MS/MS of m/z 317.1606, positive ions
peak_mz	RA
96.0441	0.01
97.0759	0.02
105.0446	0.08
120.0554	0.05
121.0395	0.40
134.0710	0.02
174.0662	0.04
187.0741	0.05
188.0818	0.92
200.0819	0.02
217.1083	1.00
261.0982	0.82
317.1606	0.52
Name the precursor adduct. [M+H]+. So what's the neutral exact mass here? 316.1535. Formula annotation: C16H20N4O3. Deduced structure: CC(C)(C)OC(=O)N1CC(Cc2nc(-c3ccncc3)no2)C1. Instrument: Orbitrap ID-X. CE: NCE 20/30/60 merged.
